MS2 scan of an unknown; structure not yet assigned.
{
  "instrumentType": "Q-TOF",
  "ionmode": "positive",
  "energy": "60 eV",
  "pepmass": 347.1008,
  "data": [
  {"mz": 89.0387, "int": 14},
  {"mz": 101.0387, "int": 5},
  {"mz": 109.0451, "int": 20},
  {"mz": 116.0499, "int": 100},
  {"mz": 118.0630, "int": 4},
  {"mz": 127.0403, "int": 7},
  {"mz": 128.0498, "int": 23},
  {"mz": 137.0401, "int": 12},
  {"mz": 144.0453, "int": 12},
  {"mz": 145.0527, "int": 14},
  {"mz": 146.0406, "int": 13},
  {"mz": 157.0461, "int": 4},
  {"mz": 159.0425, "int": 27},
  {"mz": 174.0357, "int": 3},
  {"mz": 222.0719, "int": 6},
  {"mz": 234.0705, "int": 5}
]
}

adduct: [M+H]+
neutral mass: 346.0929
formula: C18H13F3N2O2
groups: amide, benzene ring, pyridine, trifluoromethyl
smiles: O=C(NCc1cccc(C(F)(F)F)c1)c1cc(=O)[nH]c2ccccc12
